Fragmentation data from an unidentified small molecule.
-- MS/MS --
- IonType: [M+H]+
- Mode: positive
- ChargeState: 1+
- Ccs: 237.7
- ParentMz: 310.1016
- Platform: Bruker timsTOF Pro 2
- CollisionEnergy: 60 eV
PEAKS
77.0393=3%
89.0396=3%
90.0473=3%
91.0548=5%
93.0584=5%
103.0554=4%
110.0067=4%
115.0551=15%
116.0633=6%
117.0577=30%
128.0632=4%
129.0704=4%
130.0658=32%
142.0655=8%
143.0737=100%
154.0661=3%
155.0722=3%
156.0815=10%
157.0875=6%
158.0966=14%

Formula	C17H15N3OS
Smiles	c1csc(-c2noc(CN3CC4(CC4)c4ccccc43)n2)c1
